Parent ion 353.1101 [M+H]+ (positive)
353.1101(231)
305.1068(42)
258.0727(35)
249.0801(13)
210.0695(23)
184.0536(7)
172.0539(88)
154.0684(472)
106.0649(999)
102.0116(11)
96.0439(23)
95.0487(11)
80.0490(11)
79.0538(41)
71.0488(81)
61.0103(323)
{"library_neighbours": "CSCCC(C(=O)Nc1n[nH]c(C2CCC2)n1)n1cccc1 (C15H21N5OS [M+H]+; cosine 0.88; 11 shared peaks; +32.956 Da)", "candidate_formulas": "C15H20N4O2S2 (+0.2 ppm), C15H26ClO3PS (-0.2 ppm), C12H24ClF3N2S2 (+1.9 ppm), C9H17ClF4N6O2 (-2.7 ppm); 57 CHNOPSFCl formulas within 5 ppm", "formula": "C15H20N4O2S2", "smiles": "CSCCC(C(=O)Nc1nnc(C2CCCO2)s1)n1cccc1", "instrument": "Orbitrap ID-X", "collision_energy": "NCE 20/30/60 merged"}
